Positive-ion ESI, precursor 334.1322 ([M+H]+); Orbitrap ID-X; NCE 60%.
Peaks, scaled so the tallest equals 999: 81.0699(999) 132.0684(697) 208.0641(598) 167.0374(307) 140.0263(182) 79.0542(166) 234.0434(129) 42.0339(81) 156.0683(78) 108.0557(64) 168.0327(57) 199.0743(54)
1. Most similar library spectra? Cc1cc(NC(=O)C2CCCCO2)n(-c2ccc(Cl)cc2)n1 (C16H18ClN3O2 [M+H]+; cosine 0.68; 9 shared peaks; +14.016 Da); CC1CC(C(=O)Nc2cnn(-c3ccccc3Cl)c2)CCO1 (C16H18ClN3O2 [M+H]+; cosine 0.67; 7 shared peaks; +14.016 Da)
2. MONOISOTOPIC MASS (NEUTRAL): 333.1244
3. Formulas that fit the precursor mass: C13H21FN3O4P (-1.3 ppm), C17H20ClN3O2 (+1.6 ppm), C13H13F2N9 (-3.8 ppm); 26 CHNOPSFCl formulas within 5 ppm
4. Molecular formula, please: C17H20ClN3O2
5. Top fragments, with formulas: 234.0434 C11H9ClN3O+; 208.0641 C10H11ClN3+; 81.0699 C6H9+; 79.0542 C6H7+; 42.0339 C2H4N+
6. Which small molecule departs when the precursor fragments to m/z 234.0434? C6H12O
7. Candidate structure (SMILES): Cc1cc(NC(=O)C2CCC(C)(C)O2)n(-c2ccc(Cl)cc2)n1
